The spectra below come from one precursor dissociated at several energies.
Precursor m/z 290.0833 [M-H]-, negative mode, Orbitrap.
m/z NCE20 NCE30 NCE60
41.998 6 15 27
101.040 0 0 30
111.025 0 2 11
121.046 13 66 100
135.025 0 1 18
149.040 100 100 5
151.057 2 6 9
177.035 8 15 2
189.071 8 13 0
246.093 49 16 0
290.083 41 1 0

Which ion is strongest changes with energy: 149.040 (C9H6FO-) at the low end, 121.046 (C8H6F-) at the high end.
Which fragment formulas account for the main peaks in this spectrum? 246.093 C14H13FNO2-; 149.040 C9H6FO-; 135.025 C8H4FO-; 121.046 C8H6F-; 101.040 C8H5-; 41.998 CNO-. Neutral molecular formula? C15H14FNO4. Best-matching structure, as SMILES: Cc1c(C(=O)N2CCCC2C(=O)O)oc2c(F)cccc12.
